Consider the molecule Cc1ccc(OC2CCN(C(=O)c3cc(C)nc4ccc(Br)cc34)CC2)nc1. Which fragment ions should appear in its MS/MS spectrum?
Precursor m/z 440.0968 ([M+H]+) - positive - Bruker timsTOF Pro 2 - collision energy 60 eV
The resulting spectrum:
strong (>30%): 110.061 [C6H8NO+] 141.058 [C10H7N+] 219.976 [C10H7BrN+] 220.983 [C10H8BrN+] 221.991 [C10H9BrN+]
CCS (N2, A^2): 207.1
